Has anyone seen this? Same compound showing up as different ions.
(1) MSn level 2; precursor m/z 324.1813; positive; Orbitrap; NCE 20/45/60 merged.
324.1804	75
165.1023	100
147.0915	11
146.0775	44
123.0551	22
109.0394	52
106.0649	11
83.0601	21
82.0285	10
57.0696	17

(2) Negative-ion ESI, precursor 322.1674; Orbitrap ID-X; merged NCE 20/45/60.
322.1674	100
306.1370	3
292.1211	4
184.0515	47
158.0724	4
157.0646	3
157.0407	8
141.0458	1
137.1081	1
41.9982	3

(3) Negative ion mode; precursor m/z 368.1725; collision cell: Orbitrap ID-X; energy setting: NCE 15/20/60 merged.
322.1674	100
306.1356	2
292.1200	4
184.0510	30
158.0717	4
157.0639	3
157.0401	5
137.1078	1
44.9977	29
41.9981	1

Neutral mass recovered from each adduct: 323.1740 from 324.1813 as [M+H]+; 323.1747 from 322.1674 as [M-H]-; 323.1743 from 368.1725 as [M+HCOO]-.
Formula: C18H21N5O
Fragments: from the [M-H]- precursor, 292.1211 C16H14N5O-; 184.0515 C10H6N3O-; 158.0724 C9H8N3-; 157.0646 C9H7N3-
Smiles: Cn1cc(C(=O)Nc2cccc(-c3cn[nH]c3)c2)c(C(C)(C)C)n1
